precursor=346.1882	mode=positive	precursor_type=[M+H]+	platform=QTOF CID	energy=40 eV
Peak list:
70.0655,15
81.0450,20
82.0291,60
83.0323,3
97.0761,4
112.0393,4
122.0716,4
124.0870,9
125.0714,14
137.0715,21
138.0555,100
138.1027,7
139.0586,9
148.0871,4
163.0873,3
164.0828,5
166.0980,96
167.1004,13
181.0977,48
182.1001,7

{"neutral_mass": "345.1801", "formula": "C17H23N5O3", "fragments": "181.0977 C9H13N2O2+; 166.0980 C8H12N3O+; 138.0555 C7H8NO2+; 137.0715 C7H9N2O+; 125.0714 C6H9N2O+; 82.0291 C4H4NO+; 81.0450 C4H5N2+; 70.0655 C4H8N+", "smiles": "CCc1onc(C)c1C(=O)N1CCOC(c2ccnc(N(C)C)n2)C1"}
